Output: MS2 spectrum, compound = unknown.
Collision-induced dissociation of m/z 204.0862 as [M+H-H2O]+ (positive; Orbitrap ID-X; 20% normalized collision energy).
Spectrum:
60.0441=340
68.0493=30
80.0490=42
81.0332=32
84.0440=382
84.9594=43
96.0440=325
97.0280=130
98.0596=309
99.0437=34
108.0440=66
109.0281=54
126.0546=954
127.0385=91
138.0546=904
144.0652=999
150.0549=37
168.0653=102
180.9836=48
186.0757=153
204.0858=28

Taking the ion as [M+H-H2O]+, the neutral mass is 204.0862 + 17.0033 = 221.0895 Da.
Tolerance 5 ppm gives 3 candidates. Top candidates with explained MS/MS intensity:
C8H15NO6 -2.0 ppm, 75%
C9H16FNO2S +4.1 ppm, 30%
m/z 144.0652 unexplained by C9H16FNO2S; explained by C8H15NO6 as C6H10NO3+.
C8H15NO6 was retained as the molecular formula: -2.0 ppm, RDBE 2, best fragment agreement.
Interpreting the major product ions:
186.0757 C8H12NO4+, loss of water (H2O)
144.0652 C6H10NO3+, loss of C2H4O2
138.0546 C7H8NO2+, loss of CH6O3
126.0546 C6H8NO2+, loss of C2H6O3
98.0596 C5H8NO+, loss of C3H6O4
97.0280 C5H5O2+, loss of C3H9NO3
96.0440 C5H6NO+, loss of C3H8O4
84.0440 C4H6NO+, loss of C4H8O4
60.0441 C2H6NO+, loss of C6H8O4
Proposed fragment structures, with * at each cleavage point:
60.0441 *NC(C)=O
Predicted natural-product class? Carbohydrates; Aminosugars and aminoglycosides
Isolated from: Phaseolus vulgaris, Homo sapiens
Identified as C(O)(C(O)CO)C(O)C(C=O)NC(C)=O (molecular formula C8H15NO6).
